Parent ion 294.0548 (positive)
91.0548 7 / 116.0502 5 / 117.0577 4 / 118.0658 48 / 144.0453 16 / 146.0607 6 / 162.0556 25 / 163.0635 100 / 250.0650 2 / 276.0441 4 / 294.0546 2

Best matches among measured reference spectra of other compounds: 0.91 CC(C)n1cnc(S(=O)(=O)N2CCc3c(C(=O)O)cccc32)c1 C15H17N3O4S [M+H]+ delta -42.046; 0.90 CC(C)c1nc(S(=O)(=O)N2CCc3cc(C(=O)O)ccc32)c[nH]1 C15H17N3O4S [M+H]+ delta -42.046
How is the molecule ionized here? [M+H]+
Theoretical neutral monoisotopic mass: 293.0470
What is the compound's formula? C12H11N3O4S
Which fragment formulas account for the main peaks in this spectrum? 163.0635 C9H9NO2+; 162.0556 C9H8NO2+; 144.0453 C9H6NO+; 118.0658 C8H8N+; 91.0548 C7H7+
Motif-indicating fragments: 91.0548 = benzyl/tropylium
Assigned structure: c1ncc(S(=O)(=O)N2CCc3cc(C(=O)O)ccc32)[nH]1
MS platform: Bruker timsTOF Pro 2
Which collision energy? stepped 20/40/60 eV
Collision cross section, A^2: 169.6
